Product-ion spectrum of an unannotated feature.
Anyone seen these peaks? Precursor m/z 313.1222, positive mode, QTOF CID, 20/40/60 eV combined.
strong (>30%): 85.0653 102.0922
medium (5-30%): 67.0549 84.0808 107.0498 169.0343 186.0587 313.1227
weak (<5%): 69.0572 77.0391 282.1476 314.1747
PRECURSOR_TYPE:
[M+H]+
What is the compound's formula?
C14H20N2O4S
Connectivity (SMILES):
CS(=O)(=O)c1ccc(CNC(=O)NCC2CCCO2)cc1
